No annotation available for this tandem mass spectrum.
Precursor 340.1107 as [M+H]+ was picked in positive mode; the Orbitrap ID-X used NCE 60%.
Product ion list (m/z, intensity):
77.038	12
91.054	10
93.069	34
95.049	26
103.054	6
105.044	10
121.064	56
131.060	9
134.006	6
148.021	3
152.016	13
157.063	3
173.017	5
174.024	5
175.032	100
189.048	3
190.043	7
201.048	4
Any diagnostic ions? 77.038 = phenyl. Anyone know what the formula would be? C18H17N3O2S. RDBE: 12. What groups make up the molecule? amide, benzene ring, thiophene. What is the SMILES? CC(Oc1ccccc1)C(=O)NCc1nccnc1-c1ccsc1.
